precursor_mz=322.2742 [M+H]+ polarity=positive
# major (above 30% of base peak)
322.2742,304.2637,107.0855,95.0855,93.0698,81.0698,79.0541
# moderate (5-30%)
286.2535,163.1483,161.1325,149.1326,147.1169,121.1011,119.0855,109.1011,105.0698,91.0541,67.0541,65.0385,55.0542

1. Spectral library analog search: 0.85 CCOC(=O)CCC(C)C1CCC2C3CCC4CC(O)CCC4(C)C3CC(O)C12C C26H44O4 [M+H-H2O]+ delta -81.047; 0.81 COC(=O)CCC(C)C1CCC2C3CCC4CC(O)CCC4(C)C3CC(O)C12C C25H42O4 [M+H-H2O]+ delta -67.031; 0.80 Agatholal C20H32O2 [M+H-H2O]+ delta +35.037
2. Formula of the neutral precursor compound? C20H35NO2
3. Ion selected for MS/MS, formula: C20H36NO2+
4. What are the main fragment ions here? 304.2637 C20H34NO+, 107.0855 C8H11+, 95.0855 C7H11+
5. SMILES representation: C=C1CCC2C(CN)C(C3(C)CCC(O)CC3CO)CCC12C
6. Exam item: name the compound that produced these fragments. rosiptor
7. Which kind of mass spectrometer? Orbitrap ID-X, MSn scans merged into one pseudo-MS2
8. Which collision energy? NCE 20/30/40/60 merged
